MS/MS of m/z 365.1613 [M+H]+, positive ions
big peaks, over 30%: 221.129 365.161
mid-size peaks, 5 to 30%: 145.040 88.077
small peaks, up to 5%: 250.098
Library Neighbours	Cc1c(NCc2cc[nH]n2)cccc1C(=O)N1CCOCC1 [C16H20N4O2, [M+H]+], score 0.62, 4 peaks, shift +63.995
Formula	C20H20N4O3
Precursor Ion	C20H21N4O3+
Smiles	O=C(Nc1ccc(CC(=O)N2CCOCC2)cc1)c1n[nH]c2ccccc12
Instrument	Bruker timsTOF Pro 2
Collision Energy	20 eV
Ccs	197.6
